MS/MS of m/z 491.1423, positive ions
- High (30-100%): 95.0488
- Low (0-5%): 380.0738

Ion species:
[M+H]+
Assigned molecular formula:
C22H26N4O5S2
Formula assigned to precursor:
C22H27N4O5S2+
Interpreted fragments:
95.0488 C6H7O+
Elucidated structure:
Cc1ccc(CNC(=O)C2CCN(S(=O)(=O)c3cc(-c4noc(C5CC5)n4)sc3C)CC2)o1
MS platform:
Orbitrap ID-X
CE:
15% (normalized)
